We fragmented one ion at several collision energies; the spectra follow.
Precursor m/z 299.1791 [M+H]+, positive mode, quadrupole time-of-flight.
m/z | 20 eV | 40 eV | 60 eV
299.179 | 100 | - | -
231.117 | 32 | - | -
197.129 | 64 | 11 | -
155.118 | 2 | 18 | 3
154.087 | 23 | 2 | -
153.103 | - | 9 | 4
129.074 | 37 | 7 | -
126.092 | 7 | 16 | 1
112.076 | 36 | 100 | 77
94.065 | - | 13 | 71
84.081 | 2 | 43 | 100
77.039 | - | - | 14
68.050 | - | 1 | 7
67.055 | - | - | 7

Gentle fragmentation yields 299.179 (C15H27N2O2S+) as the main ion, while stronger fragmentation makes 84.081 (C5H10N+) the main ion.
{"fragments": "231.117 C10H19N2O2S+; 197.129 C10H17N2O2+; 155.118 C8H15N2O+; 154.087 C8H12NO2+; 129.074 C7H13S+; 126.092 C7H12NO+; 112.076 C6H10NO+; 94.065 C6H8N+", "formula": "C15H26N2O2S", "smiles": "CC(=O)N1CCC(C(=O)NCCSC2CCCC2)CC1"}
